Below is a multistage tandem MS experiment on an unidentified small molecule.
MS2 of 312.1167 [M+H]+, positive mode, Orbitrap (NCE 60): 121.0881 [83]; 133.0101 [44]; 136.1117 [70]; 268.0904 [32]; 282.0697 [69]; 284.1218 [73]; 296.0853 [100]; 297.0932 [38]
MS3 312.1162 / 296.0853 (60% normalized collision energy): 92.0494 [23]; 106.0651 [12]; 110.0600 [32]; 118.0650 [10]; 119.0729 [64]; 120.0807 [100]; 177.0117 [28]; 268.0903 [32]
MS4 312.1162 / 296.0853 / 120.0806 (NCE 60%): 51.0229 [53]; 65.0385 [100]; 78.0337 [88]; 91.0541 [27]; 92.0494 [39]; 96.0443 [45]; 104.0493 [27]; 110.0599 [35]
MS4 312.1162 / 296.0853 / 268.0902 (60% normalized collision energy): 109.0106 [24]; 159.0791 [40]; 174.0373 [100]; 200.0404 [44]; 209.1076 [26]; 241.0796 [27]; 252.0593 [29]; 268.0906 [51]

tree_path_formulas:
C17H18N3OS+, minus CH4 gives C16H14N3OS+, minus C8H4N2OS gives C8H10N+
C17H18N3OS+, minus CH4 gives C16H14N3OS+, minus CO gives C15H14N3S+
Assigned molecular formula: C17H17N3OS. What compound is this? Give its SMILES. n1c(NC(=O)c2ccnc(C(C)(C)C)c2)sc2ccccc12.
